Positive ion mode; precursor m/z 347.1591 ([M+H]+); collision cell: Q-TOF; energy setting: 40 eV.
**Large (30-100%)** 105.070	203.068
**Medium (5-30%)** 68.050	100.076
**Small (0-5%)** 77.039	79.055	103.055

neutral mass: 346.1504
precursor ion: C16H22F3N2O3+
fragments: 203.068 C10H10F3O+; 105.070 C8H9+; 103.055 C8H7+; 100.076 C5H10NO+; 68.050 C4H6N+
diagnostic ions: 77.039 = phenyl
formula: C16H21F3N2O3
rdbe: 6
groups: amide, methoxy, secondary amine, benzene ring, pyrrolidine, trifluoromethyl
smiles: COC1CNC(C(=O)NCc2ccc(C)cc2OCC(F)(F)F)C1
